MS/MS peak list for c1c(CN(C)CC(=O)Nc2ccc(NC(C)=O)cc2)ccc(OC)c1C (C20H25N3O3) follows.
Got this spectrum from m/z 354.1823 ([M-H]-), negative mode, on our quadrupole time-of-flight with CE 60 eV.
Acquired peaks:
strong (>30%): 106.055 [C6H6N2-] 132.045 [C8H6NO-] 149.071 [C8H9N2O-]
medium (5-30%): 106.043 133.043 148.076 [C9H10NO-]
weak (<5%): 89.027 [C6H3N-] 146.048 [C8H6N2O-] 146.059 175.050 [C9H7N2O2-] 189.068 [C10H9N2O2-] 189.070
Ion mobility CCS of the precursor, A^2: 201.8
